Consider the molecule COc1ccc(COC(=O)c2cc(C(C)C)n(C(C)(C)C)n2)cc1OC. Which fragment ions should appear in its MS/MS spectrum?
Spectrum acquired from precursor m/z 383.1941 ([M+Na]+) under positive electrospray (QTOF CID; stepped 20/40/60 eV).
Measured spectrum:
MAJOR (30-100%) | 151.076 [C9H11O2+] 383.195 [C20H28N2NaO4+]
MODERATE (5-30%) | 107.050 [C7H7O+] 283.142 [C15H20N2NaO2+] 327.132 [C16H20N2NaO4+]
